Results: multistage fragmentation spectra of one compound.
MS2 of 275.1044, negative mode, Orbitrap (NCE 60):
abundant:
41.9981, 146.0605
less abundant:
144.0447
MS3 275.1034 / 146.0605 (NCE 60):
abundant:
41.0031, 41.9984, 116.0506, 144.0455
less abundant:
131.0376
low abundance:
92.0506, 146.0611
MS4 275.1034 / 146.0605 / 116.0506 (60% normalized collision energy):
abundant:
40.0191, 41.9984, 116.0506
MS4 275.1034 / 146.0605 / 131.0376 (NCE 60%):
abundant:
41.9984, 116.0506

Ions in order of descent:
C14H15N2O4-, minus C5H7NO3 gives C9H8NO-, minus CH2O gives C8H6N-
C14H15N2O4-, minus C5H7NO3 gives C9H8NO-, minus CH3 gives C8H5NO-
Which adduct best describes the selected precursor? [M-H]-. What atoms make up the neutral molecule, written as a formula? C14H16N2O4. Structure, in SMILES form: O=C(O)CCCNC(=O)c1ccc2c(c1)CCC(=O)N2.
